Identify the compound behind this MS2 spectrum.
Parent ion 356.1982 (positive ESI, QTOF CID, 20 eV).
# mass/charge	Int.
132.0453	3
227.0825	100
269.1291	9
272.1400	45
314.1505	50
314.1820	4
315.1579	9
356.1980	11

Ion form [M+H]+; neutral M computed as 356.1982 - 1.0073 = 355.1909.
The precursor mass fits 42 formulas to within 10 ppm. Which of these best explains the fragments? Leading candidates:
C20H25N3O3 +3.7 ppm, 97%
C10H23F2N9O3 +4.9 ppm, 97%
C12H29N5O5S +5.6 ppm, 97%
C15H26ClN7O +6.2 ppm, 98%
Tie-break: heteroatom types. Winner C20H25N3O3 (+3.7 ppm, RDBE 10); runner-up C15H26ClN7O needs more element kinds.
Candidate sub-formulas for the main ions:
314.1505 C17H20N3O3+, loss of propene (C3H6)
272.1400 C15H18N3O2+, loss of C5H8O
269.1291 C16H17N2O2+, loss of C4H9NO
227.0825 C13H11N2O2+, loss of C7H15NO
Fragment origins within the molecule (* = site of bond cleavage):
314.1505 *Oc1ccc(C(=O)Nc2cccc(CN(CC)C(C)=O)c2)cn1
272.1400 *Oc1ccc(C(=O)Nc2cccc(CN(*)CC)c2)cn1
269.1291 *Cc1cccc(NC(=O)c2ccc(OC(C)C)nc2)c1
227.0825 *Cc1cccc(NC(=O)c2ccc(O*)nc2)c1
The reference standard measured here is N-{3-[(N-ethylacetamido)methyl]phenyl}-6-(propan-2-yloxy)pyridine-3-carboxamide, C20H25N3O3, c1cc(OC(C)C)ncc1C(=O)Nc1cccc(CN(CC)C(C)=O)c1.
